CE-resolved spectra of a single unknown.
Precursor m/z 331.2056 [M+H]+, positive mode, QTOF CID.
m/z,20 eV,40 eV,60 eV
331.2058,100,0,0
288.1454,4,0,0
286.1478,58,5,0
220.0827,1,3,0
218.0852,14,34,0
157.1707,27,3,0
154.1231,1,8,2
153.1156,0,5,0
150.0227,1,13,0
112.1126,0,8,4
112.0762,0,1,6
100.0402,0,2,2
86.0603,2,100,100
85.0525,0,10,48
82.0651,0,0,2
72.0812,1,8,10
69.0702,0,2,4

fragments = 286.1478 C14H24NO3S+; 218.0852 C9H16NO3S+; 157.1707 C9H21N2+; 72.0812 C4H10N+
formula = C16H30N2O3S
smiles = CN(C)CCN(C(=O)CS(=O)(=O)C1CCCC1)C1CCCC1
